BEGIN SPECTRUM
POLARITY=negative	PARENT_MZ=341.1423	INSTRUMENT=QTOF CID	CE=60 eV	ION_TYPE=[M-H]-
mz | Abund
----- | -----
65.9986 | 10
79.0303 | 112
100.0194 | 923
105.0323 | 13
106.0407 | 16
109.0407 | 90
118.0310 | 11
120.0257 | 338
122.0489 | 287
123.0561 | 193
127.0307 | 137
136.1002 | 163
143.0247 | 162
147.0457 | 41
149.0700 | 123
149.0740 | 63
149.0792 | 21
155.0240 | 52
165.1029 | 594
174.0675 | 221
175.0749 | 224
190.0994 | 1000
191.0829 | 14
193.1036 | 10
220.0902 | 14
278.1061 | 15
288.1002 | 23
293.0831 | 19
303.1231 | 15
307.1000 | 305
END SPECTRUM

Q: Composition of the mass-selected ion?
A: C18H18FN4O2-
Q: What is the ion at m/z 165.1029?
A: C9H13N2O-
Q: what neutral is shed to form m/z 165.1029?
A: C9H5FN2O
Q: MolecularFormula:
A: C18H19FN4O2
Q: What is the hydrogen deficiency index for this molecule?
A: 11
Q: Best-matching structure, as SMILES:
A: Cc1nc(C(C)(C)C)[nH]c(=O)c1C(=O)NCc1ccc(C#N)cc1F
